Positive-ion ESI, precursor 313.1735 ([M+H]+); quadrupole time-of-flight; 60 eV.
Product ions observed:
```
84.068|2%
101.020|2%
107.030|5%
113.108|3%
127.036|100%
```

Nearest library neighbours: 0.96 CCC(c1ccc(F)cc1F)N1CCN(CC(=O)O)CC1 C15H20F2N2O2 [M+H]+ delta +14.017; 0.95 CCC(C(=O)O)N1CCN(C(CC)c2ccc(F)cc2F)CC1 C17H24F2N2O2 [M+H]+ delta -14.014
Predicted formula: C16H22F2N2O2
Which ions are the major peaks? 127.036 C7H5F2+
Best-matching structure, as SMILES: CCC(c1ccc(F)cc1F)N1CCN(C(C)C(=O)O)CC1
